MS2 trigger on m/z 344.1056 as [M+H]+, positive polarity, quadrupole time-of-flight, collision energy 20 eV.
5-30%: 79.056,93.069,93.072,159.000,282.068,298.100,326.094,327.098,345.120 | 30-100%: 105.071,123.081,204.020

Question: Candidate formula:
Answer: C16H19ClFNO4
Question: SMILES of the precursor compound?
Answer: O=C(COc1ccc(Cl)c(F)c1)NC1CC(O)C12CCOCC2
